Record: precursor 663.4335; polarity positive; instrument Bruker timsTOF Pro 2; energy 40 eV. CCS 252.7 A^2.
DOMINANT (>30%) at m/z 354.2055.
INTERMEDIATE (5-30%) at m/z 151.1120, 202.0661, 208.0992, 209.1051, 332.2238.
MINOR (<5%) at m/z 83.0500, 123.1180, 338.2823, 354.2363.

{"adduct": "[2M+H]+", "neutral_mass": "331.2147", "precursor_ion": "C40H59N2O6+", "fragments": "332.2238 C20H30NO3+, 151.1120 C10H15O+, 123.1180 C9H15+, 83.0500 C5H7O+", "formula": "C20H29NO3", "rdbe": "7", "groups": "amide; methoxy; benzene ring", "smiles": "COc1ccc(CCNC(=O)C2C(C=C(C)C)C2(C)C)cc1OC"}
